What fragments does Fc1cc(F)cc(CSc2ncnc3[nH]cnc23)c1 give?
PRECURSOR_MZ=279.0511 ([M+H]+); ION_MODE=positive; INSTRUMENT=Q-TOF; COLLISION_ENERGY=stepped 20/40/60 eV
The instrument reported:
{"peaks": [[97.994,0.03],[101.021,0.12],[107.030,0.09],[125.005,0.13],[127.037,0.99],[152.016,0.23],[220.070,0.03],[279.052,1.00]]}
